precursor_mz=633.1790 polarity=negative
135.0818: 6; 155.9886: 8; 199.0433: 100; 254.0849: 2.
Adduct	[2M-H]-
Formula	C13H19NO6S
Smiles	CC(C)Oc1ccc(S(=O)(=O)NC(C(=O)O)C(C)O)cc1
Instrument	Bruker timsTOF Pro 2
Collision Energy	60 eV
Ccs	231.3
